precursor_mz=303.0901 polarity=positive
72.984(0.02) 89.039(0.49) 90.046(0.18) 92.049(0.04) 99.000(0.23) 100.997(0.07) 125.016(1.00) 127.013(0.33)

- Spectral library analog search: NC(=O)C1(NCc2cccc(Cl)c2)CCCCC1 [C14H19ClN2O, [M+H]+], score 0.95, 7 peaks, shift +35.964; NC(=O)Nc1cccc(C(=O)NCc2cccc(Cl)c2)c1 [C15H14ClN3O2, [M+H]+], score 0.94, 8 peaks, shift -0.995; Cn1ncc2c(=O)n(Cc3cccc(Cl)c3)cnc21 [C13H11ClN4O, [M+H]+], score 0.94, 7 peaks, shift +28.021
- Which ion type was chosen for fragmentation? [M+H]+
- What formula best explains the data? C16H15ClN2O2
- What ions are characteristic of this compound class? 125.016 = chlorobenzyl
- Functional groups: amide, benzene ring, aryl chloride
- Which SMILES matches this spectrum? CC(=O)Nc1cccc(C(=O)NCc2cccc(Cl)c2)c1
- Name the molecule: N-[(3-chlorophenyl)methyl]-3-acetamidobenzamide
- MS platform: Bruker timsTOF Pro 2
- Collision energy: 60 eV
- Collision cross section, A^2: 175.3
